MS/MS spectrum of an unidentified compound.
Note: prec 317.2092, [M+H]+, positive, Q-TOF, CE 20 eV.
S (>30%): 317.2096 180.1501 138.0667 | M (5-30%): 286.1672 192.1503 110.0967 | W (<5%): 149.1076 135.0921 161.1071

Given [M+H]+, one obtains M = 317.2092 - 1.0073 = 316.2019 Da.
17 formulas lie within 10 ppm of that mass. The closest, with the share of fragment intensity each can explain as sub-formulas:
C13H25FN6O2 -1.2 ppm, 90%
C8H26ClFN10 +1.5 ppm, 62%
C16H24N6O +2.4 ppm, 99%
C14H29N4O2P -2.8 ppm, 90%
C13H28N6OS -8.2 ppm, 90%
Fragment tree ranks C16H24N6O first (+2.4 ppm, RDBE 8).
How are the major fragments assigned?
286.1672 C15H20N5O+, loss of methylamine (CH5N)
192.1503 C11H18N3+, loss of C5H7N3O
180.1501 C10H18N3+, loss of C6H7N3O
149.1076 C9H13N2+, loss of C7H12N4O
138.0667 C6H8N3O+, loss of C10H17N3
110.0967 C7H12N+, loss of C9H13N5O
Possible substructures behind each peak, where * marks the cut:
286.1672 *CCCC(CNc1nccc(OC)n1)C(*)c1ccnn1C
192.1503 *CC1CCCN(C)C1c1ccnn1C
180.1501 *C1CCCN(C)C1c1ccnn1C
138.0667 *CNc1nccc(OC)n1
Compound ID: 4-methoxy-N-{[(2R,3S)-1-methyl-2-(1-methyl-1H-pyrazol-5-yl)piperidin-3-yl]methyl}pyrimidin-2-amine; molecular formula C16H24N6O; SMILES COc1ccnc(NCC2CCCN(C)C2c2ccnn2C)n1
